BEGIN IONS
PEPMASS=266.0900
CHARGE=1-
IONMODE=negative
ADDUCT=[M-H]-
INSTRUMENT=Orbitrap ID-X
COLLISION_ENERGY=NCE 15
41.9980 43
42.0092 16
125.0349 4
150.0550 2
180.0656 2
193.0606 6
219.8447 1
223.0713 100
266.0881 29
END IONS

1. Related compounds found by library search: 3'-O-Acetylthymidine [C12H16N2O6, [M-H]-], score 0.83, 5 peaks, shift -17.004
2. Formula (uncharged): C10H13N5O4
3. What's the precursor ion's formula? C10H12N5O4-
4. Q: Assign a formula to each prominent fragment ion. 42.0092 N3-, 41.9980 CNO-
5. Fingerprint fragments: 41.9980 = cyanate
6. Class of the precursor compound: Pyrimidine nucleosides / Pyrimidine 2,3-dideoxyribonucleosides
7. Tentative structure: Cc1cn(C2CC(N=[N+]=[N-])C(CO)O2)c(=O)[nH]c1=O
8. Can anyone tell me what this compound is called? zidovudine [azt]
